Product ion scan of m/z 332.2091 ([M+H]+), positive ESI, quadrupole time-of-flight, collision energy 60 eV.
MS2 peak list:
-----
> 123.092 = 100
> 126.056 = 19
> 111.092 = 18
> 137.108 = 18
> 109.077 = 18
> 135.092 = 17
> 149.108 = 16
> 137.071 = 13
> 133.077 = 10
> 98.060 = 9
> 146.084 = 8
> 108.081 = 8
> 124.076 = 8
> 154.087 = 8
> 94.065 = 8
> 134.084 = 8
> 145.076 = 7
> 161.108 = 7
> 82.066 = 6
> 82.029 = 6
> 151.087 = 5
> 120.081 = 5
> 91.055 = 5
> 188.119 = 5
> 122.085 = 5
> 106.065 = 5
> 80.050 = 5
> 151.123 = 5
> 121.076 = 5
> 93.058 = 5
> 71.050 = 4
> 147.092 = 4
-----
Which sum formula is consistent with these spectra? C17H25N5O2
Give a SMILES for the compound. Cc1nn(C)c(C)c1C1OCCC1NC(=O)CCCn1ccnc1
